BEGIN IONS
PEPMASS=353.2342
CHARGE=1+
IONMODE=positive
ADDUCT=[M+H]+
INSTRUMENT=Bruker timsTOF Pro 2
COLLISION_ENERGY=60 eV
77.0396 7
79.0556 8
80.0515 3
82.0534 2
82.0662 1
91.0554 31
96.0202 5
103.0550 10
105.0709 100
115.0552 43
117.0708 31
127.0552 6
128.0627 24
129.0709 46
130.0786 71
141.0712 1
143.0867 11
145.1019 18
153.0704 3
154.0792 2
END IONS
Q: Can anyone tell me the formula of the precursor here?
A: C21H29N4O+
Q: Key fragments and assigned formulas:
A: 130.0786 C10H10+, 129.0709 C10H9+, 105.0709 C8H9+
Q: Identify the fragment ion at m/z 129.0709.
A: C10H9+
Q: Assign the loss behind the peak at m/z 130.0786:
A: C11H19N4O
Q: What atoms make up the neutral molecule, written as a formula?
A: C21H28N4O
Q: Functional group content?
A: amide, benzene ring
Q: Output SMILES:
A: Cc1ccccc1C1CC(N(C(=O)c2cn(C(C)(C)C)nn2)C2CC2)C1
Q: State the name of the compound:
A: 1-tert-butyl-N-cyclopropyl-N-[3-(2-methylphenyl)cyclobutyl]-1H-1,2,3-triazole-4-carboxamide
